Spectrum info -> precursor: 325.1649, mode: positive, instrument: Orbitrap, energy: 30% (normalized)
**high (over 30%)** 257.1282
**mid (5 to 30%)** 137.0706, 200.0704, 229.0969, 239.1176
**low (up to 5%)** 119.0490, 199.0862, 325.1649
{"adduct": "[M+H]+", "formula": "C18H20N4O2", "smiles": "Cc1ccc(-c2cc(CC(=O)NCCCn3ccnc3)no2)cc1"}
